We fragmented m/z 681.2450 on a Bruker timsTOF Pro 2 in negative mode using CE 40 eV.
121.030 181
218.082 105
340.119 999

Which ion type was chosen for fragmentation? [2M-H]-. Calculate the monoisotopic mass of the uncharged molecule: 341.1263. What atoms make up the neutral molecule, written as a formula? C19H19NO5. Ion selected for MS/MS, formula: C38H37N2O10-. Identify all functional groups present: carboxylic acid, amide, phenol, benzene ring. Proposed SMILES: O=C(O)c1ccccc1CCC(=O)N1CCOc2cc(O)ccc2C1.
